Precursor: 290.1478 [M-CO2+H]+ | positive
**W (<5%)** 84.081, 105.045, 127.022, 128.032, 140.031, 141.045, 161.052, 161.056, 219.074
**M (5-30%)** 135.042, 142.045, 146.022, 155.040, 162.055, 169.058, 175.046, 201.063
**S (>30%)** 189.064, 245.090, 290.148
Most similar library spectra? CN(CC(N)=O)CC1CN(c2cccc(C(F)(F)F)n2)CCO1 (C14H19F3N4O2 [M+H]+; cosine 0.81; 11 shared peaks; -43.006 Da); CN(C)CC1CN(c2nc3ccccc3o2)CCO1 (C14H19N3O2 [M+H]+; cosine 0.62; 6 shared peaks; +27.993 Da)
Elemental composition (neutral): C14H18F3N3O3
Deduce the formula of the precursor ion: C13H19F3N3O+
Exercise: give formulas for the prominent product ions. 245.090 C11H12F3N2O+; 201.063 C9H8F3N2+; 189.064 C8H8F3N2+; 155.040 C7H5F2N2+; 146.022 C6H3F3N+
Loss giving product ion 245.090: C2H7N
What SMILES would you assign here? CN(CC(=O)O)CC1CN(c2cccc(C(F)(F)F)n2)CCO1
What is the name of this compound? 2-[methyl({4-[6-(trifluoromethyl)pyridin-2-yl]morpholin-2-yl}methyl)amino]acetic acid
Which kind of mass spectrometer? Bruker timsTOF Pro 2
Collision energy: stepped 20/40/60 eV
Collision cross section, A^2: 153.7
